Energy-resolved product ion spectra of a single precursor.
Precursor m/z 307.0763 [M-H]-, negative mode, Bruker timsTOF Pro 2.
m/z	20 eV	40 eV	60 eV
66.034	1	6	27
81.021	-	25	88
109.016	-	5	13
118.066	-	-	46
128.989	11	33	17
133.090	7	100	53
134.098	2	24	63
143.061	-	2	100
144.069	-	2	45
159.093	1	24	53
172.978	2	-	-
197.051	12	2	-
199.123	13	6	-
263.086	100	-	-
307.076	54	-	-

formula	C14H16N2O4S
smiles	CC(C)c1cccc(NS(=O)(=O)c2c[nH]c(C(=O)O)c2)c1
